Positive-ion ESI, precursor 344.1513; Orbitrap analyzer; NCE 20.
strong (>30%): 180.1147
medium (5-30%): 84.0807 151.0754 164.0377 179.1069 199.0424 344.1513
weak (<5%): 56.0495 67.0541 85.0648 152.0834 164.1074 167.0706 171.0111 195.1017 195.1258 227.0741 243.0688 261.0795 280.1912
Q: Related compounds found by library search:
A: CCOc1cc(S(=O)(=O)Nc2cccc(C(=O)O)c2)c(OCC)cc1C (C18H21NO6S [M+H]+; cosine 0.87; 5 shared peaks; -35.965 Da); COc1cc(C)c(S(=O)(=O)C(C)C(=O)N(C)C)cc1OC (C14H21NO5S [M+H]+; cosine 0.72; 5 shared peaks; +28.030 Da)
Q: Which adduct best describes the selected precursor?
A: [M+H]+
Q: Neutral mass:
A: 343.1453
Q: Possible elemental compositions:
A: C9H22FN7O4S (+0.6 ppm), C13H27Cl2N3O3 (+3.1 ppm), C12H27ClN3O4P (+3.7 ppm), C16H25NO5S (-3.8 ppm); 26 CHNOPSFCl formulas within 5 ppm
Q: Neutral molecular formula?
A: C16H25NO5S
Q: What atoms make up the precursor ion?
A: C16H26NO5S+
Q: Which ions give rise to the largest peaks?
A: 199.0424 C9H11O3S+, 180.1147 C11H16O2+, 179.1069 C11H15O2+, 164.0377 C5H10NO3S+, 151.0754 C9H11O2+, 85.0648 C5H9O+, 84.0807 C5H10N+
Q: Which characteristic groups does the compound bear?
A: sulfonamide; benzene ring
Q: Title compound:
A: 2,5-diethoxy-4-methyl-N-[(oxolan-2-yl)methyl]benzene-1-sulfonamide
Q: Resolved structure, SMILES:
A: CCOc1cc(S(=O)(=O)NCC2CCCO2)c(OCC)cc1C
